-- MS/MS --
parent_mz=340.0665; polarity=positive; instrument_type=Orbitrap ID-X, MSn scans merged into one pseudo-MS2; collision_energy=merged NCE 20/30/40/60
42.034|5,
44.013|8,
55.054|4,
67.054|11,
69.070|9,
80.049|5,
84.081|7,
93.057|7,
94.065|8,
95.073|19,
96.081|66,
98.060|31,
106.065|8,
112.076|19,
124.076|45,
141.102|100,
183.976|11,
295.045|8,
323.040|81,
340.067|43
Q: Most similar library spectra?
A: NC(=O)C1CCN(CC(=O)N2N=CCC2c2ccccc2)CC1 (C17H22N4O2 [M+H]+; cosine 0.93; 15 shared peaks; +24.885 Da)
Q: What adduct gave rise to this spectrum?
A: [M+H]+
Q: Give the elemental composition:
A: C14H18BrN3O2
Q: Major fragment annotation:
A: 323.040 C14H16BrN2O2+; 141.102 C7H13N2O+; 124.076 C7H10NO+; 98.060 C5H8NO+; 96.081 C6H10N+
Q: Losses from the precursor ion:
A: H3N (ammonia) to 323.040
Q: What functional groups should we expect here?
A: amide, tertiary amine, benzene ring, piperidine, aryl bromide
Q: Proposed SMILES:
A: NC(=O)C1CCN(CC(=O)Nc2ccc(Br)cc2)CC1
